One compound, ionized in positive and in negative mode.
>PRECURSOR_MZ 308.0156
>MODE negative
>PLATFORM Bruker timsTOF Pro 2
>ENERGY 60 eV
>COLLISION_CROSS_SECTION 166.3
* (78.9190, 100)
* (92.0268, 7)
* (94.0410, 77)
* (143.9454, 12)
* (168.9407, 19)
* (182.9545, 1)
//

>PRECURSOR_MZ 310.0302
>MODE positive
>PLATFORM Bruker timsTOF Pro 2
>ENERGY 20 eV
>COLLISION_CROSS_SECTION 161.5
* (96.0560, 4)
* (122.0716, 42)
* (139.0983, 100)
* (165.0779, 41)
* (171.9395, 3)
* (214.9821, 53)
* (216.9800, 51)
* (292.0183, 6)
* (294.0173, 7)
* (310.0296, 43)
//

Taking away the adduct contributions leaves 309.0229 from 308.0156 as [M-H]-; 309.0229 from 310.0302 as [M+H]+.
{"formula": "C11H12BrN5O", "fragments": "from the [M+H]+ precursor, 292.0183 C11H11BrN5+, 214.9821 C7H8BrN2O+, 165.0779 C7H9N4O+, 139.0983 C6H11N4+, 122.0716 C6H8N3+", "smiles": "O=C(NCCNc1ncccn1)c1cc(Br)c[nH]1"}
